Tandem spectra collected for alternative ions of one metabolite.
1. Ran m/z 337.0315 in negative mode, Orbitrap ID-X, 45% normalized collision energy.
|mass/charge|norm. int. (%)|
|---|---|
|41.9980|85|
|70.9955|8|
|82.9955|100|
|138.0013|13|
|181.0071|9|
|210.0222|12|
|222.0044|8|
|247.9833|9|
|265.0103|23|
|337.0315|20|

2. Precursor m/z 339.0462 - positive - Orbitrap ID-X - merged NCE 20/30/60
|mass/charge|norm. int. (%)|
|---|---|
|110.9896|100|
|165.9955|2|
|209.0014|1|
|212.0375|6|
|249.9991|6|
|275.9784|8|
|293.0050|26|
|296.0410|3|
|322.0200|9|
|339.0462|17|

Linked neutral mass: 338.0388 from 337.0315 as [M-H]-; 338.0389 from 339.0462 as [M+H]+
Formula	C14H14N2O4S2
Fragments	from the [M-H]- precursor, 265.0103 C11H9N2O2S2-; 210.0222 C9H8NO3S-; 138.0013 C6H4NOS-; 82.9955 C4H3S-; 41.9980 CNO-
Smiles	CCOC(=O)c1c(NC(=O)c2cccs2)sc(C(N)=O)c1C
